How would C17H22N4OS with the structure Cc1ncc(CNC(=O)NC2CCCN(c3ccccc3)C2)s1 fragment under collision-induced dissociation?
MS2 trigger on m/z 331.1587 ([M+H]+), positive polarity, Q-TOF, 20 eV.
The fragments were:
major [over 30%]: 160.1134 [C11H14N+]; 177.1395 [C11H17N2+]; 203.1179 [C12H15N2O+]; 331.1588 [C17H23N4OS+]
minor [up to 5%]: 129.0478 [C5H9N2S+]; 137.0398; 159.1033 [C11H13N+]; 206.0975
Collision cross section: 179.8
